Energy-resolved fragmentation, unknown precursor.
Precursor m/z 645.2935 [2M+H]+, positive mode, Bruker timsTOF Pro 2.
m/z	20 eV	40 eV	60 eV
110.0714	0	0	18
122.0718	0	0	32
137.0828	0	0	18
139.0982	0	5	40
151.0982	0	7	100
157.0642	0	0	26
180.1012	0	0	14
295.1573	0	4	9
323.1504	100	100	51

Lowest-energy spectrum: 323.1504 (C18H19N4O2+) on top. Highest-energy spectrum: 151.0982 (C7H11N4+) on top.
1. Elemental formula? C18H18N4O2
2. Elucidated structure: C(=O)(COc1ccc2ccccc2c1)NCc1nncn1C1CC1
